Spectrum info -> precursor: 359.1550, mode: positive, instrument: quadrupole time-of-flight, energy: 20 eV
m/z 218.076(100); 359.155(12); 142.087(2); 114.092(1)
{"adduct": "[M+H]+", "candidate_formulas": "C16H16F2N8 (+3.1 ppm), C18H22N4O2S (+3.8 ppm), C14H28ClFN2O3S (-4.5 ppm), C15H26N4O2S2 (-5.6 ppm), C14H26Cl2F2N4 (-7.1 ppm); 74 CHNOPSFCl formulas within 10 ppm", "formula": "C18H22N4O2S", "fragments": "218.076 C11H12N3S+", "smiles": "CC(C)(C)C(=O)NCC(=O)Nc1nnc(C2(c3ccccc3)CC2)s1", "name": "2,2-dimethyl-N-({[5-(1-phenylcyclopropyl)-1,3,4-thiadiazol-2-yl]carbamoyl}methyl)propanamide"}
